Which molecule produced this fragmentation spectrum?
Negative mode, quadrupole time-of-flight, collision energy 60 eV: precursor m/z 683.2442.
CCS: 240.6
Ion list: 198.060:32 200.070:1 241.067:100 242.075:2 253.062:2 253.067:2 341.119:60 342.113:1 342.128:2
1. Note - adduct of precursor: [2M-H]-
2. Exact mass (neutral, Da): 342.1249
3. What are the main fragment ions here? 198.060 C9H12NO2S-
4. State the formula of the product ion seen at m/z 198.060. C9H12NO2S-
5. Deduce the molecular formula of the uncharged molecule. C15H22N2O5S
6. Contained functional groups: carboxylic acid; amide; sulfonamide; benzene ring
7. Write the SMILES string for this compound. CC(C)NS(=O)(=O)c1ccc(C(=O)NCC(C)(C)C(=O)O)cc1
